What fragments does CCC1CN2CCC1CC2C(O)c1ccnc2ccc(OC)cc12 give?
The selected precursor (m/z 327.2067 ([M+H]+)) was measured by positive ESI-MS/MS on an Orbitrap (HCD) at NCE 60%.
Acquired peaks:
high (>30%): [55.0542 [C4H7+] 160.0758 [C10H10NO+] 172.0759 [C11H10NO+] 186.0916 [C12H12NO+]]
mid (5-30%): [67.0542 [C5H7+] 82.0650 [C5H8N+] 83.0854 [C6H11+] 84.0807 [C5H10N+] 108.0807 [C7H10N+] 110.0964 [C7H12N+] 155.0730 [C11H9N+] 167.0731 [C12H9N+] 173.0836 [C11H11NO+] 183.0681 [C12H9NO+] 184.0760 [C12H10NO+] 198.0915 [C13H12NO+] 210.0916 [C14H12NO+] 227.1183 [C14H15N2O+] 251.1184 [C16H15N2O+] 309.1964 [C20H25N2O+]]
